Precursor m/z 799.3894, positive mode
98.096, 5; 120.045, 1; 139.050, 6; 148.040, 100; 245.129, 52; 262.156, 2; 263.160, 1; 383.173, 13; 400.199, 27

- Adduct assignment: [2M+H]+
- Enter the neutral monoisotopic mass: 399.1907
- Suggest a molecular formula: C20H25N5O4
- Resolved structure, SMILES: CCOc1cc(C(=O)NC2CCN(C(=O)c3ccc(C(N)=O)cc3)CC2C)n[nH]1
- Instrument: Bruker timsTOF Pro 2
- Collision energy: 60 eV
- CCS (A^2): 280.6
